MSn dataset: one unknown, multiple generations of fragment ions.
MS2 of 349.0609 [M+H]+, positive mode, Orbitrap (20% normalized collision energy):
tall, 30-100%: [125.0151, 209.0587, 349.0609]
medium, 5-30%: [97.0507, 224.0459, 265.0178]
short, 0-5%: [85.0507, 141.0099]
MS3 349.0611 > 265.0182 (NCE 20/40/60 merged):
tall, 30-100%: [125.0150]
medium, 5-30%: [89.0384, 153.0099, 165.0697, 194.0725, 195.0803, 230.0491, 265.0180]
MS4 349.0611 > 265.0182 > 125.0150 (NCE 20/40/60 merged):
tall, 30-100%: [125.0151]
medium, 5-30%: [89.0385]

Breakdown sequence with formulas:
C16H15Cl2N4O+ -(C2H4N4)-> C14H11Cl2O+ -(C7H5ClO)-> C7H6Cl+
Neutral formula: C16H14Cl2N4O. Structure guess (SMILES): Clc1ccc(OCc2ccccc2Cl)c(CNc2ncn[nH]2)c1.
